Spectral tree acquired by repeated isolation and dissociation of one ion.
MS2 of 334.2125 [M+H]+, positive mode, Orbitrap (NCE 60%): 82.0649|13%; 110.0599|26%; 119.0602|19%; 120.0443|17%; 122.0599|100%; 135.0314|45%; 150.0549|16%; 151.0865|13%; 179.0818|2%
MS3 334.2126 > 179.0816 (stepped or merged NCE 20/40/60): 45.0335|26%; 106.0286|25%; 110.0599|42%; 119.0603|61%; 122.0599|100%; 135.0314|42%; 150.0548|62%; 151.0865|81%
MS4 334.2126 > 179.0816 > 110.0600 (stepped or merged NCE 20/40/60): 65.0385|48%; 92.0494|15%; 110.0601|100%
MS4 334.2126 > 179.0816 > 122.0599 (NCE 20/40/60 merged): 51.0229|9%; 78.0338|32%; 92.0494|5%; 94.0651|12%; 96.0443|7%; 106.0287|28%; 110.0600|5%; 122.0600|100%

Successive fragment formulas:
C18H28N3O3+ -(C9H17NO)-> C9H11N2O2+ -(C3H3NO)-> C6H8NO+
C18H28N3O3+ -(C9H17NO)-> C9H11N2O2+ -(C2H3NO)-> C7H8NO+
Predicted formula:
C18H27N3O3
Connectivity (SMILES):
C1CC(CO)(NCC2CC2)CCN1C(C(=O)OC)c1cccnc1
